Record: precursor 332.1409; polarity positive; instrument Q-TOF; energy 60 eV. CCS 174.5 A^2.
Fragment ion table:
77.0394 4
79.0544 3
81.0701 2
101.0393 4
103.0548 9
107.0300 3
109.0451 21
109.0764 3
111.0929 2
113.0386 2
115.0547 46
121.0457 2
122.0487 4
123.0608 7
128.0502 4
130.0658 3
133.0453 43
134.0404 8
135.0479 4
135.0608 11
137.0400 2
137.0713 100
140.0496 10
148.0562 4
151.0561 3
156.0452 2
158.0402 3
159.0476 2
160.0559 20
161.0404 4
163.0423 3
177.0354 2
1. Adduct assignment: [M+H]+
2. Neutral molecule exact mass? 331.1332
3. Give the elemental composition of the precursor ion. C17H19FN3O3+
4. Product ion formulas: 137.0713 C7H9N2O+, 133.0453 C9H6F+, 115.0547 C9H7+
5. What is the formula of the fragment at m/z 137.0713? C7H9N2O+
6. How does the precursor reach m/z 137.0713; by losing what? C10H10FNO2
7. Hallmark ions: 109.0451 = fluorobenzyl
8. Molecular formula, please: C17H18FN3O3
9. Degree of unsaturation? 10
10. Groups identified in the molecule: carboxylic acid, amide, benzene ring, pyrazole, aryl fluoride
11. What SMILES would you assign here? Cc1nn(C)c(C)c1C(=O)N1CCc2c(F)ccc(C(=O)O)c2C1
12. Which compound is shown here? 5-fluoro-2-(1,3,5-trimethyl-1H-pyrazole-4-carbonyl)-1,2,3,4-tetrahydroisoquinoline-8-carboxylic acid
